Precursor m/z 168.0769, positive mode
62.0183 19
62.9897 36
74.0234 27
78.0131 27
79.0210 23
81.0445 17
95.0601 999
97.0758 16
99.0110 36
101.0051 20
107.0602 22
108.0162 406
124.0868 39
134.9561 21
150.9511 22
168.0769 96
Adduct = [M+H]+
Formula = C7H9N3O2
Fragments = 124.0868 C6H10N3+; 95.0601 C5H7N2+
Neutral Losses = CO2 (carbon dioxide) to 124.0868
Class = Amino acids, peptides, and analogues
Np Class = Alkaloids / Histidine alkaloids / Imidazole alkaloids
Name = Spinacine
Smiles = O=C(O)C1Cc2nc[nH]c2CN1
Reported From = Panax ginseng
Instrument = Orbitrap ID-X
Collision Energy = 30% (normalized)
